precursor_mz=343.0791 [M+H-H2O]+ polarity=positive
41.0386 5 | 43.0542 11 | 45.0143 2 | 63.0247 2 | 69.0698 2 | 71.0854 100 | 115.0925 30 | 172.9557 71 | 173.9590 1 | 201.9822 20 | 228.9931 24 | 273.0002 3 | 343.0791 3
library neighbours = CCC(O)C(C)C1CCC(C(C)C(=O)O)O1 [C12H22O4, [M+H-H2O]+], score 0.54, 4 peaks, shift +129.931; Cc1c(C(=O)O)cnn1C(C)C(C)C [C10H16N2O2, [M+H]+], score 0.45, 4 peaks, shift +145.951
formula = C14H19BCl2N2O4
rdbe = 6
groups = amide, benzene ring, aryl chloride
smiles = CC(C)CC(NC(=O)CNC(=O)c1cc(Cl)ccc1Cl)B(O)O
name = Ixazomib
instrument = Orbitrap ID-X
collision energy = NCE 30%
